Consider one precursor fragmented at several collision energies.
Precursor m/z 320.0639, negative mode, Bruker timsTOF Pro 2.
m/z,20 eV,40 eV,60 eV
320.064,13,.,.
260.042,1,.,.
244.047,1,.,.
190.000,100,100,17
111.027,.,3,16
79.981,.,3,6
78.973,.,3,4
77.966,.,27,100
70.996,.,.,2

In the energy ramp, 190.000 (C6H8NO2S2-) starts as the base peak and 77.966 (NO2S-) ends as it.
Question: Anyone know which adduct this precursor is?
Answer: [M-H]-
Question: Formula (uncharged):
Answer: C12H19NO5S2
Question: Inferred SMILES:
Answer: CC(COC)(CC(=O)O)NS(=O)(=O)c1sc(C)cc1C
